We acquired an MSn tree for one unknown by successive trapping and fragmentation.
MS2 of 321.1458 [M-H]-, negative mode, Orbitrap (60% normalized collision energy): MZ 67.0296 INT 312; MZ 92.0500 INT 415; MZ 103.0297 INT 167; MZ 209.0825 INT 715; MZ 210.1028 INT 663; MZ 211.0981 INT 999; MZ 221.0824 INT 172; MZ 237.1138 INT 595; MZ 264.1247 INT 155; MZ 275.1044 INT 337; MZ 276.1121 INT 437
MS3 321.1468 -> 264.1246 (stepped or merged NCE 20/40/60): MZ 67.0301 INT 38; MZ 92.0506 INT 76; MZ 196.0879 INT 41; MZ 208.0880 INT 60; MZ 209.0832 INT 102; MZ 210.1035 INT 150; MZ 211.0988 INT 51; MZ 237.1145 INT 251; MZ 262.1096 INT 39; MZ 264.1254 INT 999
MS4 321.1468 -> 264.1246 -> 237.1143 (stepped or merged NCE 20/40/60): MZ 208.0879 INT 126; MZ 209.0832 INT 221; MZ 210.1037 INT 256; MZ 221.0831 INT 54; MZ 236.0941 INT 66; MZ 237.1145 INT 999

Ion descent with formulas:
C17H17N6O- -(C2H3NO)-> C15H14N5- -(CHN)-> C14H13N4-
{"formula": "C17H18N6O", "smiles": "OCCn1cc(Nc2nc(-c3cccnc3)nc3c2CCC3)cn1"}
